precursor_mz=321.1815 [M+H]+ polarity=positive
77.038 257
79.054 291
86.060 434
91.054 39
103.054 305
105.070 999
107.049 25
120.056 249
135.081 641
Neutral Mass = 320.1736
Formula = C17H24N2O4
Fragments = 135.081 C9H11O+, 105.070 C8H9+, 103.054 C8H7+, 86.060 C4H8NO+, 79.054 C6H7+
Smiles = C1COCC(CC(N)=O)N1C(=O)CC(C)c1ccccc1OC
Instrument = Bruker timsTOF Pro 2
Collision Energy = 60 eV
Ccs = 169.0
